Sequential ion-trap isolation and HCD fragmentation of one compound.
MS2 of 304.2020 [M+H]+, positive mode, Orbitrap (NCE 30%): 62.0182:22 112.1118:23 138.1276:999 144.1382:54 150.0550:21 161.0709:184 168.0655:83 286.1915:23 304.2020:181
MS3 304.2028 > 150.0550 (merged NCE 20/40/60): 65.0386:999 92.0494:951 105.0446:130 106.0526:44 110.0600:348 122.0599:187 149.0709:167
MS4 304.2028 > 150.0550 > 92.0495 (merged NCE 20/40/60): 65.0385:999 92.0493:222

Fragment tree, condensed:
C17H26N3O2+ -(C9H18N2)-> C8H8NO2+ -(C2H2O2)-> C6H6N+
Formula: C17H25N3O2
Q: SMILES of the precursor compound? COc1cc(C)cnc1C(=O)NCC1CCN(C2CC2)CC1
